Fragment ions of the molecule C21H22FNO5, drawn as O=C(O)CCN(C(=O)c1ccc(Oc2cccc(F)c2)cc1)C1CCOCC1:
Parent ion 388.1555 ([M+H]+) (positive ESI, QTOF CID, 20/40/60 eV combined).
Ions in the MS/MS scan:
s, over 30% at m/z 215.0508 [C13H8FO2+].
m, 5 to 30% at m/z 159.0609 [C11H8F+], 133.0451.
w, up to 5% at m/z 388.1567 [C21H23FNO5+], 187.0550 [C12H8FO+].
CCS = 195.8
